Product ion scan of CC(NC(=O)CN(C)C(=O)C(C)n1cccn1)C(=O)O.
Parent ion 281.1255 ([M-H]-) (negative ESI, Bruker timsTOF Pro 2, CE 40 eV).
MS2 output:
88.0409 / 100%; 67.0303 / 8%; 126.0437 / 8%; 159.0771 / 4%; 115.0883 / 4%; 152.0832 / 3%; 97.0417 / 2%
CCS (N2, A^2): 168.2
